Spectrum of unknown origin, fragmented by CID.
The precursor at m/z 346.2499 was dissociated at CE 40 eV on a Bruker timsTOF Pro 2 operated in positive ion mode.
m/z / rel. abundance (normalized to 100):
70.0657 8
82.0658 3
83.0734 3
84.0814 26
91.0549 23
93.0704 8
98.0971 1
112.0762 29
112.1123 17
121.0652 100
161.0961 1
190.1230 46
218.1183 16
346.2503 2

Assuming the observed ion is [M+H]+, M is 346.2499 - 1.0073 = 345.2426 Da.
14 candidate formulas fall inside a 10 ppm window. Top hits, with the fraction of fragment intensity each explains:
C17H32FN3O3 -0.4 ppm, 34%
C13H31N9S +0.9 ppm, 37%
C20H31N3O2 +2.9 ppm, 100%
C15H32ClN7 +5.4 ppm, 81%
C13H28FN9O +7.4 ppm, 78%
The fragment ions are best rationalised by C20H31N3O2 (delta +2.9 ppm, RDBE 7).
Main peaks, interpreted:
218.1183 C13H16NO2+, loss of C7H16N2
190.1230 C12H16NO+, loss of C8H16N2O
121.0652 C8H9O+, loss of C12H23N3O
112.1123 C7H14N+, loss of C13H18N2O2
112.0762 C6H10NO+, loss of C14H22N2O
93.0704 C7H9+, loss of C13H23N3O2
91.0549 C7H7+, loss of C13H25N3O2; benzyl/tropylium
84.0814 C5H10N+, loss of C15H22N2O2; tetrahydropyridinium (piperidine type)
70.0657 C4H8N+, loss of C16H24N2O2; pyrrolinium (proline/pyrrolidine immonium)
Annotated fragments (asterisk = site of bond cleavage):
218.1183 *Cc1ccccc1OCC(=O)N1CCCC1
121.0652 *COc1ccccc1C*
112.1123 *CC1CCCN(C)C1
112.0762 *CC(=O)N1CCCC1
This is 2-[2-({[(1-methylpiperidin-3-yl)methyl]amino}methyl)phenoxy]-1-(pyrrolidin-1-yl)ethan-1-one (C20H31N3O2): CN1CCCC(CNCc2ccccc2OCC(=O)N2CCCC2)C1
